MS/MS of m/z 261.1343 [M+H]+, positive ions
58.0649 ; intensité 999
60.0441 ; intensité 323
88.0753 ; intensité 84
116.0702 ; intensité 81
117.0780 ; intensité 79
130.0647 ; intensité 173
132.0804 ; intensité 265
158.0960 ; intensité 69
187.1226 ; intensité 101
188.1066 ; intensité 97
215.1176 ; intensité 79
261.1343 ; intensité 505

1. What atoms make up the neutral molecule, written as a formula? C13H16N4O2
2. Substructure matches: amide, alcohol, benzene ring
3. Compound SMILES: CC(O)CNC(=O)Cn1cc(-c2ccccc2)nn1
4. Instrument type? Orbitrap ID-X
5. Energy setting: NCE 20
